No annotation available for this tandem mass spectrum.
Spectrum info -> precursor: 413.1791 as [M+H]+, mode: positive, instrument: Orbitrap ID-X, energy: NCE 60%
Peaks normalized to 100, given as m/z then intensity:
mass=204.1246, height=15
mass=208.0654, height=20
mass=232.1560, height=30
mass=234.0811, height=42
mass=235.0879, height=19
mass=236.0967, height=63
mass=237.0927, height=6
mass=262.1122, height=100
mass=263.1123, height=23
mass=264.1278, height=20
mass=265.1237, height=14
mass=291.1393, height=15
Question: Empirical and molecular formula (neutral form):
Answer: C17H28N6O2S2
Question: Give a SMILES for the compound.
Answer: CCCCS(=O)(=O)N1CCc2c(c(-c3nnc(SCC)n3CC)nn2C)C1
